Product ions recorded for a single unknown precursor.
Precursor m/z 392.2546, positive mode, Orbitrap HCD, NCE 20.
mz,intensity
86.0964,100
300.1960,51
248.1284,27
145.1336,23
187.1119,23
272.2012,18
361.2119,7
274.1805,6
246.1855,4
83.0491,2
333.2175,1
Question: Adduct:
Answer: [M+H]+
Question: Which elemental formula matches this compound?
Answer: C21H33N3O4
Question: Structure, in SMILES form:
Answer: CNC(=O)C(NC(=O)C(CCCc1ccccc1)C(C)N(O)C=O)C(C)(C)C
